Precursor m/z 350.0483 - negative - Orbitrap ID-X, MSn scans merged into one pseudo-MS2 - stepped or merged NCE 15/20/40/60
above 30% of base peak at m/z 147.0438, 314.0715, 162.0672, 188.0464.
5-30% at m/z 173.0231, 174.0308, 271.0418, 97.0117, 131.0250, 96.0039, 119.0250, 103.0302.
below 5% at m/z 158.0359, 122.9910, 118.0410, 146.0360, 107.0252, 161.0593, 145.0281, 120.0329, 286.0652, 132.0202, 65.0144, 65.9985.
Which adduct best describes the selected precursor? [M+Cl]-
Product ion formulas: 314.0715 C14H12N5O2S-; 158.0359 C8H4N3O-; 146.0360 C7H4N3O-; 122.9910 C6H3OS-; 97.0117 C5H5S-; 96.0039 C5H4S-
So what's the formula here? C14H13N5O2S
Ring/double-bond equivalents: 11
List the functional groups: amide; methoxy; benzene ring; thiophene
Tentative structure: COc1cc(NC(=O)Cc2cccs2)cc(-n2cnnn2)c1
What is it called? N-[3-methoxy-5-(1H-tetraazol-1-yl)phenyl]-2-(2-thienyl)acetamide
